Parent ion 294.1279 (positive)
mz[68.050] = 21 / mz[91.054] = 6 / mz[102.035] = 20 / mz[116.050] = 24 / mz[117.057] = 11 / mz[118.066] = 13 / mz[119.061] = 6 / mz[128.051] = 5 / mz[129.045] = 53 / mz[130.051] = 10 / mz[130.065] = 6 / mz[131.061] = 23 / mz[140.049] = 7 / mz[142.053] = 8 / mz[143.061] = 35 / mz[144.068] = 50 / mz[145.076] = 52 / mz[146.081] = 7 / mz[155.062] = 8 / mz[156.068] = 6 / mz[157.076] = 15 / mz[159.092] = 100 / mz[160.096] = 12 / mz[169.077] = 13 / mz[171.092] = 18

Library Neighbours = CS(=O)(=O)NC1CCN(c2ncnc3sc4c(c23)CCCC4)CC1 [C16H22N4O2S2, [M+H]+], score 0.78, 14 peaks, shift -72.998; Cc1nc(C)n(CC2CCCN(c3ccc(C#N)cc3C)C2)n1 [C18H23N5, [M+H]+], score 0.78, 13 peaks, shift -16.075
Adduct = [M+H]+
Neutral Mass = 293.1198
Candidate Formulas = C14H19N3O2S (+2.8 ppm), C19H16FNO (-3.3 ppm), C16H20ClNO2 (+8.1 ppm); 27 CHNOPSFCl formulas within 10 ppm
Formula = C14H19N3O2S
Smiles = CCS(=O)(=O)N1CCCN(c2ccc(C#N)cc2)CC1
Instrument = Bruker timsTOF Pro 2
Collision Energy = 60 eV
Ccs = 166.2
